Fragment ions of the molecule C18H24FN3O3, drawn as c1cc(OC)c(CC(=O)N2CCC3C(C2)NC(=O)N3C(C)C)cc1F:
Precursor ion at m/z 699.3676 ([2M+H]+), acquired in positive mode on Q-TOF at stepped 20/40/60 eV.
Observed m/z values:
strong (>30%): 350.187
medium (5-30%): 139.056 142.098 184.145
weak (<5%): 308.141 699.370
Collision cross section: 244.0
